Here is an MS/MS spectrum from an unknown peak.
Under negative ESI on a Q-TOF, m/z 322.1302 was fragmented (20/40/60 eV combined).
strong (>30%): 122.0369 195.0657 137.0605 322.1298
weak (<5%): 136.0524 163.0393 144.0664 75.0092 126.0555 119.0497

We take [M-H]-, so the intact neutral weighs 322.1302 + 1.0073 = 323.1375 Da.
Against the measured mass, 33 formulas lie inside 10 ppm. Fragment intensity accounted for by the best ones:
C16H21NO6 +1.8 ppm, 99%
C14H23F2NO3S +2.5 ppm, 99%
C7H20F3N7O2S +7.3 ppm, 99%
Parsimony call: C16H21NO6 (+1.8 ppm, RDBE 7) beats C14H23F2NO3S, which covers the fragments equally but needs more heteroatom kinds.
Fragment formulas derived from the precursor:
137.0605 C8H9O2-, loss of C8H11NO4
136.0524 C8H8O2-, loss of C8H12NO4
122.0369 C7H6O2-, loss of C9H14NO4
For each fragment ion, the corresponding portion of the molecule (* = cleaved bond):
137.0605 *Oc1ccc(C)cc1OC
136.0524 *Oc1ccc(C)cc1OC
Best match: O(CC(=O)N1CCOC(CC(=O)O)C1)c1ccc(C)cc1OC [C16H21NO6]
